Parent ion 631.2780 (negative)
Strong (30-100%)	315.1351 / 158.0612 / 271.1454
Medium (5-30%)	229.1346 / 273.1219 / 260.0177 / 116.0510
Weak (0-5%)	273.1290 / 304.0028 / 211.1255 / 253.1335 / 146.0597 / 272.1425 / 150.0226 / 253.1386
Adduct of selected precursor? [2M-H]-. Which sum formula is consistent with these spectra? C17H20N2O4. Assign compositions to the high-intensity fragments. 315.1351 C17H19N2O4-, 271.1454 C16H19N2O2-, 229.1346 C14H17N2O-, 158.0612 C10H8NO-, 116.0510 C8H6N-. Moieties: carboxylic acid, amide, benzene ring. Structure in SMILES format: CC(=O)N1c2ccccc2CC1C(=O)N(CC(=O)O)CC1CC1. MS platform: Bruker timsTOF Pro 2. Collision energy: 40 eV. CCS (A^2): 251.2.
